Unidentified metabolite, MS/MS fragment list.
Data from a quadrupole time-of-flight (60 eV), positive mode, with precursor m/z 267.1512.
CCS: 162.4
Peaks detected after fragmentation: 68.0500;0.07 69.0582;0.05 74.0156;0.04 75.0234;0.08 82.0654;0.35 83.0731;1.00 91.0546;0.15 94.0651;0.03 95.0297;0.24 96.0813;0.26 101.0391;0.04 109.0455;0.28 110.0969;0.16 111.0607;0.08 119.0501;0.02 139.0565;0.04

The [M+H]+ assignment implies a neutral mass of 267.1512 - 1.0073 = 266.1439 Da.
Within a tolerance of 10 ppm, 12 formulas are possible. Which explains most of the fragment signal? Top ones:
C14H19FN2O2 +3.3 ppm, 100%
C14H22N2OS -5.1 ppm, 89%
C17H18N2O +7.6 ppm, 79%
Discriminating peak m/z 109.0455: C14H19FN2O2 explains as C7H6F+; C14H22N2OS has no candidate.
Formula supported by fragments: C14H19FN2O2, +3.3 ppm, RDBE 6.
Fragment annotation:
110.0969 C7H12N+, loss of C7H8FNO2
109.0455 C7H6F+, loss of C7H14N2O2; fluorobenzyl
96.0813 C6H10N+, loss of C8H10FNO2
95.0297 C6H4F+, loss of C8H16N2O2
91.0546 C7H7+, loss of C7H13FN2O2
83.0731 C5H9N+, loss of C9H11FNO2
82.0654 C5H8N+, loss of C9H12FNO2
Portions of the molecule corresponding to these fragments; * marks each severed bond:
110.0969 *CCN1CCCCC1*
96.0813 *CN1CCCCC1*
95.0297 *c1cccc(F)c1
83.0731 *C1CCCCN1*
On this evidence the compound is 1-[2-(3-fluorophenoxy)ethyl]piperidine-2-carboxamide (C14H19FN2O2), SMILES NC(=O)C1CCCCN1CCOc1cccc(F)c1.
